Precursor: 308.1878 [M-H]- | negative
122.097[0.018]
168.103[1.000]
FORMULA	C17H27NO4
SMILES	CC1CCC(CCC(=O)N2C(C(=O)O)CC3CCCCC32)O1
NAME	1-[3-(5-methyloxolan-2-yl)propanoyl]-octahydro-1H-indole-2-carboxylic acid
INSTRUMENT	Bruker timsTOF Pro 2
COLLISION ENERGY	60 eV
CCS	179.3
